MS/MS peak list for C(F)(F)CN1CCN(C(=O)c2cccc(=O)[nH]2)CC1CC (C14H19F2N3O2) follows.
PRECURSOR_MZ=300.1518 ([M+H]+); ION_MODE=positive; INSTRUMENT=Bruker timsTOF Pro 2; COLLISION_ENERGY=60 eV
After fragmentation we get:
189.067=6, 161.072=5, 122.025=6, 121.041=18, 117.045=5, 103.030=4, 94.029=100, 88.056=4
Ion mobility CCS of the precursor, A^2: 164.9
